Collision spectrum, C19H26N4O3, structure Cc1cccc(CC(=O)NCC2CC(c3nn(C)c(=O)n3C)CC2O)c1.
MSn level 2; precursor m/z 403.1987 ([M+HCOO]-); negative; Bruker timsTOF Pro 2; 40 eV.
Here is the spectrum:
(105.070,100) C8H9-
(131.047,8)
(140.083,19) C6H10N3O-
(168.114,2) C8H14N3O-
(176.084,7) C9H10N3O-
(179.102,2)
(251.114,14) C11H15N4O3-
(339.171,2)
(357.193,37) C19H25N4O3-
(358.202,6) C19H26N4O3-
Ion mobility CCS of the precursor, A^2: 197.3
